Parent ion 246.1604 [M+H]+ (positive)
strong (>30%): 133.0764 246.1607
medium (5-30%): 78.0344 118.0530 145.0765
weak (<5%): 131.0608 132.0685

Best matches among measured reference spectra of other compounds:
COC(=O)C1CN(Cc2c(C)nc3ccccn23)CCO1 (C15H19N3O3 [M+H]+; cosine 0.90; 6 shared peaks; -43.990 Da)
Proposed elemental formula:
C14H19N3O
Which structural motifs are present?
secondary amine, pyridine, imidazole
Inferred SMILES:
Cc1nc2ccccn2c1CNC1CCOCC1
Instrument:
Bruker timsTOF Pro 2
Which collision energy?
stepped 20/40/60 eV
Collision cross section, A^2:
159.9
